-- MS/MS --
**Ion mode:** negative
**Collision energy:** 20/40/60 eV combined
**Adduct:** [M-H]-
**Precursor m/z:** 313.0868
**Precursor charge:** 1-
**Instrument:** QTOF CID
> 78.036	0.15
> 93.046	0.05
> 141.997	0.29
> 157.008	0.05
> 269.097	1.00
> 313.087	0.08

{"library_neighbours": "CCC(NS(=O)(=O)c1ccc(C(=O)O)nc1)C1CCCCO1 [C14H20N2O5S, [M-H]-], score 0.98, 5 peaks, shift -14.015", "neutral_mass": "314.0936", "formula": "C13H18N2O5S", "precursor_ion": "C13H17N2O5S-", "fragments": "269.097 C12H17N2O3S-, 157.008 C5H5N2O2S-, 141.997 C5H4NO2S-, 78.036 C5H4N-", "neutral_losses": "CO2 (carbon dioxide) to 269.097", "smiles": "CCC(NS(=O)(=O)c1ccc(C(=O)O)nc1)C1CCCO1"}
